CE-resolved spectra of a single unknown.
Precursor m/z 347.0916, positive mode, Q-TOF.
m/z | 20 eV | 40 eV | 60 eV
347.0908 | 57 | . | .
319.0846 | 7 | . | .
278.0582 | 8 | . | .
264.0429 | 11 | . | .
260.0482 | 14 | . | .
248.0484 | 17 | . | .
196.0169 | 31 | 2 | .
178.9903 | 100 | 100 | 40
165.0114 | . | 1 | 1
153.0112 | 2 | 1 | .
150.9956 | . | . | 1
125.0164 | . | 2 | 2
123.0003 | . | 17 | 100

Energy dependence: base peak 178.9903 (C9H4ClO2+) at low CE -> 123.0003 (C7H4Cl+) at high CE.
Adduct	[M+H]+
Fragments	264.0429 C13H11ClNO3+, 260.0482 C14H11ClNO2+, 248.0484 C13H11ClNO2+, 196.0169 C9H7ClNO2+, 178.9903 C9H4ClO2+, 123.0003 C7H4Cl+
Formula	C16H15ClN4O3
Smiles	O=C(c1cc2cc(Cl)ccc2o1)N1CCC(O)(Cn2ccnn2)C1
